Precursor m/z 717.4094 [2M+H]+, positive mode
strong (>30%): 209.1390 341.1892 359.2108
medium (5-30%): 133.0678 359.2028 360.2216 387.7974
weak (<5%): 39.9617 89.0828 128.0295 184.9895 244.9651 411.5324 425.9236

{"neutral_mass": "358.2005", "formula": "C19H26N4O3", "smiles": "n1(C)nc(C2CC(O)C(CNC(=O)c3cccc(C)c3C)C2)n(C)c1=O", "instrument": "Bruker timsTOF Pro 2", "collision_energy": "40 eV", "ccs": "273.4"}
